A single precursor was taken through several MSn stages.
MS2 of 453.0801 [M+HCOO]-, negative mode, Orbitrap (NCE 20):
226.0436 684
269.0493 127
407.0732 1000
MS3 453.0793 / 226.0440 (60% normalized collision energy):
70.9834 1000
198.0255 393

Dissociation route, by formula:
C22H18ClN4O3S-, minus C10H10ClNO3 gives C12H8N3S-
1. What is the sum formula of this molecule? C21H17ClN4OS
2. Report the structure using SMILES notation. c12ccc(-c3ccncc3)nc1sc(C(=O)NCCc1ccc(Cl)cc1)c2N
3. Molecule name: 3-amino-N-[2-(4-chlorophenyl)ethyl]-6-pyridin-4-ylthieno[2,3-b]pyridine-2-carboxamide
